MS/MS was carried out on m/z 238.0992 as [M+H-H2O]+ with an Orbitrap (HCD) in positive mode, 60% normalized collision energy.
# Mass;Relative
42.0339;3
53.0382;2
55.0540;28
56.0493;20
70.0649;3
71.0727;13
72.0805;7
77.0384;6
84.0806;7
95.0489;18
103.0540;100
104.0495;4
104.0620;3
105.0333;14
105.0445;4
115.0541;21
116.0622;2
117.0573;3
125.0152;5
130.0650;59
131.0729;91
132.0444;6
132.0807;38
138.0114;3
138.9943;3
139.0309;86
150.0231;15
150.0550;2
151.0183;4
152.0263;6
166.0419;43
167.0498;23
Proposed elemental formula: C13H18ClNO2. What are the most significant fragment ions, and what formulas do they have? 139.0309 C8H8Cl+; 131.0729 C9H9N+; 103.0540 C8H7+. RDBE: 5. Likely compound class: Organoheterocyclic compounds / Oxazinanes. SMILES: CC1NC(C)(C)COC1(O)c1cccc(Cl)c1. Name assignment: Radafaxine.
